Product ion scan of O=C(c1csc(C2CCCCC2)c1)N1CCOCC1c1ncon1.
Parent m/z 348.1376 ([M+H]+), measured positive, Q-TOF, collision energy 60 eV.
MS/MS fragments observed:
[193.0687|999,131.0860|36,129.0700|31,123.0270|84,117.0702|52,116.0625|47,115.0553|23,111.0268|39,103.0551|21,97.0115|50,91.0549|124,81.0706|60,79.0551|44,77.0397|22]
CCS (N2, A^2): 249.3
